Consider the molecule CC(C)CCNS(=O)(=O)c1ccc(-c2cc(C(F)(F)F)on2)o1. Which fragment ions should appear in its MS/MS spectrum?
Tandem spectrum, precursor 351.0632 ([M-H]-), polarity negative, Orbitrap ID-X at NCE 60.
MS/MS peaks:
64.970 (I=2.0)
65.998 (I=95.5)
68.995 (I=8.8)
136.000 (I=100.0)
